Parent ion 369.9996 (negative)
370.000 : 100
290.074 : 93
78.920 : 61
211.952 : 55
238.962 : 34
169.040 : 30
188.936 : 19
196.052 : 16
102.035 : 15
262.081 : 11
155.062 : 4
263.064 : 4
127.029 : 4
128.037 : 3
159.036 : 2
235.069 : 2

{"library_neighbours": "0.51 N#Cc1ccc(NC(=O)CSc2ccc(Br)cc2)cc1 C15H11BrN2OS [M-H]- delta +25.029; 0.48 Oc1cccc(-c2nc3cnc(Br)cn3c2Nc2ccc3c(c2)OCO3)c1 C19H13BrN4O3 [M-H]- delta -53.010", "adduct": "[M-H]-", "formula": "C17H11BrFN3O", "neutral_losses": "BrH (hydrogen bromide) to 290.074", "rdbe": "13", "smiles": "N#Cc1ccc(-c2cnc(CNc3ccc(F)c(Br)c3)o2)cc1", "instrument": "Bruker timsTOF Pro 2", "collision_energy": "20 eV", "ccs": "181.4"}
